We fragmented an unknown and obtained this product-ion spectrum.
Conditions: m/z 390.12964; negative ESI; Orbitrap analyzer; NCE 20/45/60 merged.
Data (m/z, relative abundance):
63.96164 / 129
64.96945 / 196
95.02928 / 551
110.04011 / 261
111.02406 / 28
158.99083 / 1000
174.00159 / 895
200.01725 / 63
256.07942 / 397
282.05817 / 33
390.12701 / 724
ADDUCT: [M-H]-
NEUTRAL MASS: 391.1366
PRECURSOR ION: C19H21FN3O3S-
FORMULA: C19H22FN3O3S
RDBE: 10
GROUPS: amide; sulfonamide; benzene ring; pyridine; piperidine; aryl fluoride
SMILES: S(=O)(=O)(c1ccc(F)cc1)N1CCCCC1CC(=O)NCc1cccnc1
